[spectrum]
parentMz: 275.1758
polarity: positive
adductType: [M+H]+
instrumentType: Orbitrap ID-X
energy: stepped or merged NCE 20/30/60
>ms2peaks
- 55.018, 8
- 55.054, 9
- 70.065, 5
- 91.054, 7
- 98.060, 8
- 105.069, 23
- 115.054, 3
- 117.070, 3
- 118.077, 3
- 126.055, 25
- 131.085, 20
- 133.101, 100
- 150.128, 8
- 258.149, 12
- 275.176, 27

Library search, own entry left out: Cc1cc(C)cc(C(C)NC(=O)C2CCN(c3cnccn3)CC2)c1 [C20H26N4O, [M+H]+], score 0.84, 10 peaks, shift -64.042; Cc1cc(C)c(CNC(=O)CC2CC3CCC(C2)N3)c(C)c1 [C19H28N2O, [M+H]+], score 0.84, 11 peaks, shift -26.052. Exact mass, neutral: 274.1681. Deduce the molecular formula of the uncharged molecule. C16H22N2O2. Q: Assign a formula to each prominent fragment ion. 258.149 C16H20NO2+, 133.101 C10H13+, 131.085 C10H11+, 126.055 C6H8NO2+, 105.069 C8H9+. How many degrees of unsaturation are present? 7. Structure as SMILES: Cc1cccc(C)c1CCNC(=O)C1CCNC(=O)C1.
